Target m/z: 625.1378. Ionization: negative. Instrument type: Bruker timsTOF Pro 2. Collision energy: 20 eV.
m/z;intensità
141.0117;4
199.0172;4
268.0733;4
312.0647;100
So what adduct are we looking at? [2M-H]-. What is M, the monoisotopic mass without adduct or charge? 313.0717. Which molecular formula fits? C14H16ClNO5. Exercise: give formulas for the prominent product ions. 312.0647 C14H15ClNO5-; 268.0733 C13H15ClNO3-; 141.0117 C7H6ClO-. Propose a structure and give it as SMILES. Cc1cc(OCC(=O)N2CCOCC2C(=O)O)ccc1Cl.
